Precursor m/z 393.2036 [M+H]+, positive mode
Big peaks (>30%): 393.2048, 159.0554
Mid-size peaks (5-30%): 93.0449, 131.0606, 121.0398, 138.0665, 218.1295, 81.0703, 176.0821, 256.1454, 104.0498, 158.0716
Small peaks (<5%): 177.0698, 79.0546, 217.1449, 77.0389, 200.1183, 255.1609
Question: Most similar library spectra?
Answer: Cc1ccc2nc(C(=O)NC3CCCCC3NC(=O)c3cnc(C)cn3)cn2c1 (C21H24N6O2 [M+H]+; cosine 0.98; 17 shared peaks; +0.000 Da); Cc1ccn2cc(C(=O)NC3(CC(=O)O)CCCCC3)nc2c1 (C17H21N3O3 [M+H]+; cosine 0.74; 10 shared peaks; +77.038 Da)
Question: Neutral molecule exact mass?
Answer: 392.1961
Question: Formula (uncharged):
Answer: C21H24N6O2
Question: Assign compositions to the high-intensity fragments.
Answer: 159.0554 C9H7N2O+; 131.0606 C8H7N2+; 93.0449 C5H5N2+
Question: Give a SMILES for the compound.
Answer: Cc1ccn2cc(C(=O)NC3CCCCC3NC(=O)c3cnc(C)cn3)nc2c1
Question: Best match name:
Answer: rac-5-methyl-N-[(1R,2R)-2-{7-methylimidazo[1,2-a]pyridine-2-amido}cyclohexyl]pyrazine-2-carboxamide
Question: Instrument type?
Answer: Bruker timsTOF Pro 2
Question: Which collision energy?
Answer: stepped 20/40/60 eV
Question: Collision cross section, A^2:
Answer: 200.7
